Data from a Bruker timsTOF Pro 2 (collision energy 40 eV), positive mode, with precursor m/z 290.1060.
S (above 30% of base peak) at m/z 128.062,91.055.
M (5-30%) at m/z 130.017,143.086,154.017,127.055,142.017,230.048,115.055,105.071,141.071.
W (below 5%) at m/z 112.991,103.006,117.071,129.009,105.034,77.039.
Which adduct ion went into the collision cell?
[M+H]+
Suggest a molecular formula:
C15H16ClN3O
Exercise: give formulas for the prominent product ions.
130.017 C4H5ClN3+; 128.062 C10H8+; 91.055 C7H7+
Substructures:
alcohol, benzene ring, pyrimidine, aryl chloride
Which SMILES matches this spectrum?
OC1CC(CNc2ncc(Cl)cn2)(c2ccccc2)C1
